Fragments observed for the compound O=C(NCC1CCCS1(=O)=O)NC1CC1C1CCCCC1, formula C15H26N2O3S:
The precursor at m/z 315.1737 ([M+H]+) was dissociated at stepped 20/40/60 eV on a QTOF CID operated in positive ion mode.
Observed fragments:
79.055, 5 C6H7+; 81.071, 27 C6H9+; 83.086, 3 C6H11+; 85.012, 3 C4H5S+; 123.117, 22 C9H15+; 133.033, 19 C5H9O2S+; 140.144, 100 C9H18N+; 150.059, 94 C5H12NO2S+; 176.038, 8 C6H10NO3S+; 205.064, 8 C7H13N2O3S+;
315.174, 14 C15H27N2O3S+
CCS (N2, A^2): 174.9
